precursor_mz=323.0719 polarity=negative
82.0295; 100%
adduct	[M-H]-
formula	C14H16N2O5S
fragments	82.0295 C4H4NO-
rdbe	8
name	methyl 2-methyl-3-{[(5-methyl-1,2-oxazol-3-yl)methyl]sulfamoyl}benzoate
smiles	COC(=O)c1cccc(S(=O)(=O)NCc2cc(C)on2)c1C
instrument	Bruker timsTOF Pro 2
collision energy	stepped 20/40/60 eV
ccs	174.6
